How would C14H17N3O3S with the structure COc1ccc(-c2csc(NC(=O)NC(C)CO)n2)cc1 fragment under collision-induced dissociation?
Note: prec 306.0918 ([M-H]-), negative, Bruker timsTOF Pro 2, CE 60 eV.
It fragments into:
118.0293(100) 135.9969(6) 137.0063(7) 147.9978(5) 162.0014(3) 189.0128(7) 190.0208(2)
Collision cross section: 178.8
